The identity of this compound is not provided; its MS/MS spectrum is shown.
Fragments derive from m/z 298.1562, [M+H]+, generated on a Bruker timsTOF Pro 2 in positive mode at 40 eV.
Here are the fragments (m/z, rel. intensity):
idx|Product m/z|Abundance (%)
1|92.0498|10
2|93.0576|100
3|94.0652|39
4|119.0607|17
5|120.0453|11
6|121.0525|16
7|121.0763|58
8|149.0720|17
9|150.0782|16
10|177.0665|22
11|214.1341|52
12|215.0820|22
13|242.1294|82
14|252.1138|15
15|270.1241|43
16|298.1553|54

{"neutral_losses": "C2H4 (ethylene) to 270.1241", "formula": "C17H19N3O2", "smiles": "n1ccc(-c2nc(C(=O)N3CCCC34CCC4)co2)cc1C"}
